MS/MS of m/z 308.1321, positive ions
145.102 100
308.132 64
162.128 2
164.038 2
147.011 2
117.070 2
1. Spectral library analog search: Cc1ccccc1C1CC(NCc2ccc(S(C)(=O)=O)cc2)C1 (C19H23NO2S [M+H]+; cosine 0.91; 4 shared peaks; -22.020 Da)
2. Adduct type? [M+H]+
3. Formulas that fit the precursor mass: C16H21NO3S (+2.0 ppm), C14H23F2NS2 (+2.7 ppm), C7H20F2N5O4P (+8.9 ppm), C13H23Cl2N3O (+9.8 ppm); 32 CHNOPSFCl formulas within 10 ppm
4. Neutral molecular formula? C16H21NO3S
5. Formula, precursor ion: C16H22NO3S+
6. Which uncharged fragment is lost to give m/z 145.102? C5H9NO3S
7. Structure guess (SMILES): O=C(NCC1CCCc2ccccc21)C1CCS(=O)(=O)C1
8. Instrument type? Bruker timsTOF Pro 2
9. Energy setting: 20 eV
10. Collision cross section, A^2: 170.8
